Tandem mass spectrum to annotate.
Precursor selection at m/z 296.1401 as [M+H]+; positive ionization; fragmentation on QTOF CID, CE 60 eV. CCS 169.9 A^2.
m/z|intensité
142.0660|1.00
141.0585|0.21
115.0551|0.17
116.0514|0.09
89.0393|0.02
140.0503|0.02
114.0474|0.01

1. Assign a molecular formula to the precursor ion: C17H18N3O2+
2. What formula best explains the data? C17H17N3O2
3. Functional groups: amide, benzene ring, pyridine
4. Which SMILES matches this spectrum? c1ccc2cccc(CC(=O)NCc3c(C)noc3C)c2n1
